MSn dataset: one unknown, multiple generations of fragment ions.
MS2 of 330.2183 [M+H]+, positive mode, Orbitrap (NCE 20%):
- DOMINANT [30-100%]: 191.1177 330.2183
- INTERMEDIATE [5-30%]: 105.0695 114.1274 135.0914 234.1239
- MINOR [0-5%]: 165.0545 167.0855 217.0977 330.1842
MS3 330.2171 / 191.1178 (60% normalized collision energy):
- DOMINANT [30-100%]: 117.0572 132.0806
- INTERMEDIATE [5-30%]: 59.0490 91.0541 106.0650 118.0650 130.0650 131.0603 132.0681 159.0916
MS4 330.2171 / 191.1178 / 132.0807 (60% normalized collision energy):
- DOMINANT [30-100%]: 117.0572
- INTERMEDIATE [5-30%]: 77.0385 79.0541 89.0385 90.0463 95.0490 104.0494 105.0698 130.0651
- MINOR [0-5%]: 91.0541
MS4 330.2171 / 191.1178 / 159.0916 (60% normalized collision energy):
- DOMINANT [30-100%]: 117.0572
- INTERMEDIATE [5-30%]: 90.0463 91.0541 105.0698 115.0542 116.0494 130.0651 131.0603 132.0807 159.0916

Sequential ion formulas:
C19H28N3O2+, minus C8H13NO gives C11H15N2O+, minus C2H5NO gives C9H10N+
C19H28N3O2+, minus C8H13NO gives C11H15N2O+, minus CH4O gives C10H11N2+
- Write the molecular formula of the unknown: C19H27N3O2
- Please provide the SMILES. COCCn1cc(NC(=O)NC2CCCCC2C)c2ccccc21
